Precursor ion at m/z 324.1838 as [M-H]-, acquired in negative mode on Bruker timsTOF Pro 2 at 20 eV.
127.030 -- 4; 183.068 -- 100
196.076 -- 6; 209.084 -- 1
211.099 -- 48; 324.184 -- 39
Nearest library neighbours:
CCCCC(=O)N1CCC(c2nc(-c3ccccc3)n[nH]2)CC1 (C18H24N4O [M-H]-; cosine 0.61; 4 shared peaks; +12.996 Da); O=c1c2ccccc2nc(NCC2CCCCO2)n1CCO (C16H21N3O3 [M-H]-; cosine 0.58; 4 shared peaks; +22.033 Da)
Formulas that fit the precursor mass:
C18H23N5O (+2.5 ppm), C18H31NS2 (+3.9 ppm), C13H29FN3O3P (-6.1 ppm), C14H29ClFN3O2 (-6.6 ppm), C12H28ClN5O3 (+9.3 ppm); 21 CHNOPSFCl formulas within 10 ppm
Identify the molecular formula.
C18H23N5O
Compound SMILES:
C(C)C(C)(C)NC(=O)C(C)n1c(C)nnc1-c1cccc(C#N)c1
